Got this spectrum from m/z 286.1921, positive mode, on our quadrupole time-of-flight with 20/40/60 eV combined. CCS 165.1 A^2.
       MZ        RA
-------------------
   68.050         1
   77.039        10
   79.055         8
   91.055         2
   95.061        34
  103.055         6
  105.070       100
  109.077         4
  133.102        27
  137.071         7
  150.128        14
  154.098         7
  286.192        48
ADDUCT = [M+H]+
NEUTRAL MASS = 285.1841
FORMULA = C17H23N3O
GROUPS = amide; benzene ring; pyrazole
SMILES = Cc1ccccc1CC(C)NC(=O)CCc1cnn(C)c1
